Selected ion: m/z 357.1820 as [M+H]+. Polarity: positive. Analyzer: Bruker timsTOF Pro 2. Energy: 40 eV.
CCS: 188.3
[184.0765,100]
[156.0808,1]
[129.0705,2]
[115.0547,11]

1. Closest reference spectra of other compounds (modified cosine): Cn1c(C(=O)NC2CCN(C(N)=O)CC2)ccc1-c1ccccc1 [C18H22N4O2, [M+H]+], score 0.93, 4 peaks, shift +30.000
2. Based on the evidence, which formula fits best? C20H24N2O4
3. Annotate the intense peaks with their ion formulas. 184.0765 C12H10NO+
4. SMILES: Cn1c(C(=O)N(CCC(=O)O)C2CCOCC2)ccc1-c1ccccc1
